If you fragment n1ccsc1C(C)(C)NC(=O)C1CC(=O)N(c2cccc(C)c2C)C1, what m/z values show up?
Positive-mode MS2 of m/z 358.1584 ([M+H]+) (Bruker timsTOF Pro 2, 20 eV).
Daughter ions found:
30-100%: m/z 126.038, 358.159, 233.129
5-30%: m/z 134.097
0-5%: m/z 225.069
Ion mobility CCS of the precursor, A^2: 178.4
